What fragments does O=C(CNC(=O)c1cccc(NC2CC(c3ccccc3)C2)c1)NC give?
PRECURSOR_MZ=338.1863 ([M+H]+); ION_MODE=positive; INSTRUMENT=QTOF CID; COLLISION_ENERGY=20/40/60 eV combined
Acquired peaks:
250.1231:100 91.0546:39 118.0651:33 117.0570:32 307.1456:24 131.0850:8 222.1284:4 177.0670:4
CCS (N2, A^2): 195.2
